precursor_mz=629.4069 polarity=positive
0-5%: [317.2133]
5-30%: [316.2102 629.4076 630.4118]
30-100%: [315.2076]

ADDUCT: [2M+H]+
FORMULA: C19H26N2O2
FRAGMENTS: 315.2076 C19H27N2O2+
RDBE: 8
INSTRUMENT: Bruker timsTOF Pro 2
COLLISION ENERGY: 20 eV
CCS: 248.1
